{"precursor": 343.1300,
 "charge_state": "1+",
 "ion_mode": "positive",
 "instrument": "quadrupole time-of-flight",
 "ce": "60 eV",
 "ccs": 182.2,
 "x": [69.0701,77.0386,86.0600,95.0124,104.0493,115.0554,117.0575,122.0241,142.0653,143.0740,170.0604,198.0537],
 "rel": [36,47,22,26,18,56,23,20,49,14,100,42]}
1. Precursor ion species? [M+H]+
2. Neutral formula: C18H18N2O5
3. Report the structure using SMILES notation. O=C(O)CC1COCCN1C(=O)c1ccc(Oc2ccccc2)nc1
